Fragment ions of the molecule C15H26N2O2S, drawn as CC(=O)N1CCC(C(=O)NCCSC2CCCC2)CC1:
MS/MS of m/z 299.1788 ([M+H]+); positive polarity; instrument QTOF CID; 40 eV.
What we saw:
69.070 : 4 (C5H9+),
72.045 : 2 (C3H6NO+),
84.081 : 43 (C5H10N+),
94.065 : 13 (C6H8N+),
111.092 : 2 (C6H11N2+),
112.076 : 100 (C6H10NO+),
126.092 : 16 (C7H12NO+),
129.074 : 7 (C7H13S+),
138.092 : 6 (C8H12NO+),
153.103 : 9 (C8H13N2O+),
154.087 : 2 (C8H12NO2+),
155.118 : 18 (C8H15N2O+),
197.128 : 11 (C10H17N2O2+)
CCS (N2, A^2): 171.0
